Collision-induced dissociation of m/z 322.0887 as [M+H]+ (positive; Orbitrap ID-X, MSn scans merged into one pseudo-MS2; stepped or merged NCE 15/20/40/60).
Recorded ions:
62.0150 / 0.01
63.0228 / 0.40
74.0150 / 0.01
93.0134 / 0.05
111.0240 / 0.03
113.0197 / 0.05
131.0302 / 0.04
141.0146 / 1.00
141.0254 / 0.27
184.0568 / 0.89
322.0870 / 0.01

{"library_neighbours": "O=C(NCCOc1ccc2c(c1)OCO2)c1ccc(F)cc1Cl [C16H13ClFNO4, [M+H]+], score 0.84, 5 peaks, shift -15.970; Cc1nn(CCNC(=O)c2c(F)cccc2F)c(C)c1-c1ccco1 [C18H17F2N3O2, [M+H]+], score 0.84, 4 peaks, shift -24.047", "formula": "C16H13F2NO4", "fragments": "184.0568 C9H8F2NO+, 141.0146 C7H3F2O+, 113.0197 C6H3F2+, 93.0134 C6H2F+, 63.0228 C5H3+", "groups": "amide, benzene ring, aryl fluoride", "smiles": "O=C(NCCOc1ccc2c(c1)OCO2)c1c(F)cccc1F"}
